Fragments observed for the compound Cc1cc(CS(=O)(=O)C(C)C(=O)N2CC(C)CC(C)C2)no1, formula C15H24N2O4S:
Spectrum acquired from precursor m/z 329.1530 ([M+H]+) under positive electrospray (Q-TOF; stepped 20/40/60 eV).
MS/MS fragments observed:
x = [329.153, 154.123, 216.033, 98.097, 114.128, 169.147, 112.113, 96.045, 140.108, 84.081, 124.076, 152.071, 168.139, 140.144]
i = [1.000, 0.897, 0.501, 0.462, 0.406, 0.290, 0.186, 0.157, 0.136, 0.135, 0.133, 0.127, 0.122, 0.067]
label = ["C15H25N2O4S+", "C9H16NO+", "C8H10NO4S+", "C6H12N+", "C7H16N+", "C10H19NO+", "C7H14N+", "C5H6NO+", "C8H14NO+", "C5H10N+", "C7H10NO+", "", "C10H18NO+", "C9H18N+"]
CCS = 171.6
